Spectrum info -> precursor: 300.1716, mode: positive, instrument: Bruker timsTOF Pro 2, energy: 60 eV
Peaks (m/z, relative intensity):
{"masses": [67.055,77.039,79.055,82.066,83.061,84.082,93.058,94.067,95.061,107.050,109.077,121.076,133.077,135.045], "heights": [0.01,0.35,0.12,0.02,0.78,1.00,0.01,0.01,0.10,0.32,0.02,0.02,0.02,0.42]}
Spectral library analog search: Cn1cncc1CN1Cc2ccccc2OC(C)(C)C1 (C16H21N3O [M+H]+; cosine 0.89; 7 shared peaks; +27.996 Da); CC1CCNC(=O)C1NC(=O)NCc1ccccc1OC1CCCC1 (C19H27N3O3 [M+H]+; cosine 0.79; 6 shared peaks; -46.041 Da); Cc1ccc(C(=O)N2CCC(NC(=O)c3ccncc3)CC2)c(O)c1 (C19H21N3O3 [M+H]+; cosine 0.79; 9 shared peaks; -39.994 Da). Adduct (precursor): [M+H]+. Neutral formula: C17H21N3O2. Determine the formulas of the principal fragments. 135.045 C8H7O2+, 107.050 C7H7O+, 84.082 C5H10N+, 83.061 C4H7N2+, 77.039 C6H5+. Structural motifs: amide; phenol; benzene ring; piperidine; pyrazole. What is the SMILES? C1CCN(C(=O)c2cc(C)ccc2O)C(c2ccnn2C)C1.
